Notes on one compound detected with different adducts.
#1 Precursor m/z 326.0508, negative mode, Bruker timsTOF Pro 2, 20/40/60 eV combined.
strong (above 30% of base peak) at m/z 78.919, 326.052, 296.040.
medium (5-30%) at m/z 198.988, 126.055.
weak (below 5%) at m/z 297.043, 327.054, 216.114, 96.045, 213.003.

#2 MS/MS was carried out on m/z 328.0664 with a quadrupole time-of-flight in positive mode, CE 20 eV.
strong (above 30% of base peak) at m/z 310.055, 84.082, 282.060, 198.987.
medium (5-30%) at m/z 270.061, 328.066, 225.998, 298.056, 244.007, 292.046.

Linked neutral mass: 327.0581 from 326.0508 as [M-H]-, 327.0591 from 328.0664 as [M+H]+
FORMULA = C13H18BrN3O2
FRAGMENTS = from the [M-H]- precursor, 296.040 C12H15BrN3O-, 216.114 C12H14N3O-, 198.988 C7H8BrN2-, 126.055 C6H8NO2-, 78.919 Br-
SMILES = c1nc(C(C)C)nc(C(=O)NC2(CCO)CC2)c1Br
NAME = 5-bromo-N-[1-(2-hydroxyethyl)cyclopropyl]-2-(propan-2-yl)pyrimidine-4-carboxamide
